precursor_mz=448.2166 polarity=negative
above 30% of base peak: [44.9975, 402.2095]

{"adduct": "[M+HCOO]-", "formula": "C21H27F2N5O", "neutral_losses": "CH2O2 (formic acid from the adduct) to 402.2095", "rdbe": "10", "smiles": "CCNc1cc(N2CCCC(CCC(=O)NCc3cc(F)cc(F)c3)C2)ncn1", "instrument": "Orbitrap ID-X", "collision_energy": "NCE 20"}
